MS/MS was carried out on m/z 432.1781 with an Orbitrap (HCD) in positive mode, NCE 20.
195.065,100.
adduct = [M+H]+
formula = C21H25N3O7
smiles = COc1cc(C(=O)Nc2cc(C(=O)N3CCOCC3)cn(C)c2=O)cc(OC)c1OC
